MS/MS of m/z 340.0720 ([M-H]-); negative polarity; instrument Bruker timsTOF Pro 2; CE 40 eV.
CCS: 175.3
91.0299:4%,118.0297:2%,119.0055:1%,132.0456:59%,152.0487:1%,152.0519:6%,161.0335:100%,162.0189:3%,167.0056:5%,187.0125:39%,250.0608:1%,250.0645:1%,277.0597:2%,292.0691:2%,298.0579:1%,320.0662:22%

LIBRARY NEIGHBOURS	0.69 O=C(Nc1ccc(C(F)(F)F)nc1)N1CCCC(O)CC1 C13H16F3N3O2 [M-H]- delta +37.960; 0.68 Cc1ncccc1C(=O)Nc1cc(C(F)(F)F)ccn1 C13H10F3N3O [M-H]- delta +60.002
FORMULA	C15H11F4N3O2
SMILES	CC(=O)Nc1cc(C(=O)Nc2cccc(C(F)(F)F)n2)ccc1F
